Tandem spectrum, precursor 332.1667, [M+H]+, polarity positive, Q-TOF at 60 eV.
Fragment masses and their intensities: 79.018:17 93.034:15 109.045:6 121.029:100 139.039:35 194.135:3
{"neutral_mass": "331.1584", "precursor_ion": "C19H23FNO3+", "fragments": "139.039 C7H7O3+; 121.029 C7H5O2+; 79.018 C5H3O+", "formula": "C19H22FNO3", "groups": "carboxylic acid; tertiary amine; benzene ring; piperidine; furan; aryl fluoride", "smiles": "Fc1ccccc1CC1CCN(Cc2cc(C(=O)O)c(C)o2)CC1"}
